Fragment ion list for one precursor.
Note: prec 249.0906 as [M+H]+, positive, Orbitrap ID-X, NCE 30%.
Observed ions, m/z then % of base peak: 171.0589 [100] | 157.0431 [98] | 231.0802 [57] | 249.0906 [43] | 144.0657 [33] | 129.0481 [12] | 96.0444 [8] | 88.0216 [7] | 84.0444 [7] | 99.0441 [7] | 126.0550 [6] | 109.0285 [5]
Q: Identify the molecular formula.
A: C9H16N2O4S
Q: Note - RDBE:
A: 3
Q: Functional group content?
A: alcohol, thioether
Q: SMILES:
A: CCNC1=NC2C(OC(CO)C(O)C2O)S1
